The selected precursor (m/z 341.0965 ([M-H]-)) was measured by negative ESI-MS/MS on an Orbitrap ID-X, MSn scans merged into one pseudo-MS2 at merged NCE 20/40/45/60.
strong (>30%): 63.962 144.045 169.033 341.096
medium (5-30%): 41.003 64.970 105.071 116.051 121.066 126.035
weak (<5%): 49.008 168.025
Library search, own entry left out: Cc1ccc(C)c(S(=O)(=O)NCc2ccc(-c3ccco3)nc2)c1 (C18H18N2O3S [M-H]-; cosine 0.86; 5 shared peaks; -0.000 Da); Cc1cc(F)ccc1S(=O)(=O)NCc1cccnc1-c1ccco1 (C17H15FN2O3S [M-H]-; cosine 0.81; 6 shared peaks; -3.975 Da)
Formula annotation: C18H18N2O3S
Assign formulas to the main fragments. 169.033 C8H9O2S-; 144.045 C9H6NO-; 126.035 C9H4N-; 116.051 C8H6N-; 105.071 C8H9-; 64.970 HO2S-; 63.962 O2S-
Which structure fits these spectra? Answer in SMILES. Cc1ccc(S(=O)(=O)NCc2cncc(-c3ccco3)c2)cc1C
